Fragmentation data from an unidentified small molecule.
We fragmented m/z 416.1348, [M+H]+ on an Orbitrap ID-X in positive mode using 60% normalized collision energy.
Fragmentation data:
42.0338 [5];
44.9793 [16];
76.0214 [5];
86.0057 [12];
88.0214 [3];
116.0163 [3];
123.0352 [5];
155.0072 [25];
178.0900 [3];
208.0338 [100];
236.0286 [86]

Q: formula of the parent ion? C20H20F2N5OS+. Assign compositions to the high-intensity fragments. 236.0286 C10H7FN3OS+; 208.0338 C9H7FN3S+; 42.0338 C2H4N+. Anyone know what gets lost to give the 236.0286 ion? C10H13FN2. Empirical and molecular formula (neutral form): C20H19F2N5OS. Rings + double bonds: 13. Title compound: 5-FLUORO-N-{5-[4-(4-FLUOROPHENYL)PIPERAZINE-1-CARBONYL]-4-METHYL-1,3-THIAZOL-2-YL}PYRIDIN-2-AMINE. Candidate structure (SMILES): Cc1nc(Nc2ccc(F)cn2)sc1C(=O)N1CCN(c2ccc(F)cc2)CC1.
